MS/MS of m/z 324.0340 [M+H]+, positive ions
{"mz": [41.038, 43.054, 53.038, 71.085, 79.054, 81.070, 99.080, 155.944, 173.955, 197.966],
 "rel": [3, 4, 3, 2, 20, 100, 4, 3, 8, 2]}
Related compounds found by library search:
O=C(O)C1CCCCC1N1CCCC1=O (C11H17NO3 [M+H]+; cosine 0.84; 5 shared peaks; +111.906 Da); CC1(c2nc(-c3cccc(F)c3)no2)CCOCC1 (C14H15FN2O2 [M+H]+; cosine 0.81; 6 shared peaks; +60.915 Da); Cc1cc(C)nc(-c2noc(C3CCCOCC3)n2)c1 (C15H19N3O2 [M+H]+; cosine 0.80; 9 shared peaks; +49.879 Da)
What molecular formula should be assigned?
C13H14BrN3O2
Fragment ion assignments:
99.080 C6H11O+, 81.070 C6H9+, 79.054 C6H7+, 43.054 C3H7+, 41.038 C3H5+
Which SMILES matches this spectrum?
CC1(C)CCC(c2nc(-c3ccc(Br)cn3)no2)O1
Which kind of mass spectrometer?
Orbitrap ID-X
Energy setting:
NCE 60%
